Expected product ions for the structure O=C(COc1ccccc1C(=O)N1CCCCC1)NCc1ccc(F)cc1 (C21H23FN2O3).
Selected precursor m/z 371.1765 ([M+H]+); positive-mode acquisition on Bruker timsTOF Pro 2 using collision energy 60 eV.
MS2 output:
#m/z|RelativeIntensity
83.0291|9
98.0966|2
109.0451|100
